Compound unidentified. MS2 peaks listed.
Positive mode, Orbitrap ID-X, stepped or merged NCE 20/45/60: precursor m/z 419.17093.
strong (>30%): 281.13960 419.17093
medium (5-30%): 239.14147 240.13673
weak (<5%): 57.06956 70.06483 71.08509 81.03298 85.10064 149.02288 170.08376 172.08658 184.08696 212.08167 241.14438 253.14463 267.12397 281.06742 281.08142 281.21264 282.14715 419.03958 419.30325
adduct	[M+H]+
formula	C23H22N4O4
smiles	O=C(COc1ccc2c(c1)OCO2)Nc1ccc(-c2ccc(N3CCCC3)nn2)cc1
